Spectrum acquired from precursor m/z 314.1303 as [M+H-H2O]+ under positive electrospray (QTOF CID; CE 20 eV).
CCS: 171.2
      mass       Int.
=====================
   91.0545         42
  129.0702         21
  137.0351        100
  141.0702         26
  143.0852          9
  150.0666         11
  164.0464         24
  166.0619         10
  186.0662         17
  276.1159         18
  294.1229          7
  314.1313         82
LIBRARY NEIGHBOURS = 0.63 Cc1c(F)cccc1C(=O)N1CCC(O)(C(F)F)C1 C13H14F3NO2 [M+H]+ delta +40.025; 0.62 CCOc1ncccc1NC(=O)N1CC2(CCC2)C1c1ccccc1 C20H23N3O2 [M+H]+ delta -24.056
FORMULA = C17H18FN3O3
PRECURSOR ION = C17H17FN3O2+
FRAGMENTS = 164.0464 C7H6N3O2+, 141.0702 C11H9+, 137.0351 C6H5N2O2+, 129.0702 C10H9+, 91.0545 C7H7+
SMILES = Cn1ncc(C(=O)O)c1C(=O)N1CC(F)C(Cc2ccccc2)C1
